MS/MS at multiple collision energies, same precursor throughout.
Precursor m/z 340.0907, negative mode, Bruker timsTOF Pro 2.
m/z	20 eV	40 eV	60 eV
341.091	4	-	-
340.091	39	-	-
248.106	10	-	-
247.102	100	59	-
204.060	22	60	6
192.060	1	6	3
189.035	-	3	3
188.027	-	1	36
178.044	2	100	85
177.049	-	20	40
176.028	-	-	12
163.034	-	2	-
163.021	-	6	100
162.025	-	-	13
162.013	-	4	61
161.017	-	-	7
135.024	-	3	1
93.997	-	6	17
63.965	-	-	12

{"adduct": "[M-H]-", "fragments": "247.102 C12H15N4S-; 204.060 C10H10N3S-; 178.044 C8H8N3S-; 177.049 C9H9N2S-; 162.025 C8H6N2S-; 162.013 C7H4N3S-; 93.997 CH4NO2S-", "formula": "C13H19N5O2S2", "smiles": "CCc1cc2c(N3CCN(S(=O)(=O)NC)CC3)ncnc2s1"}
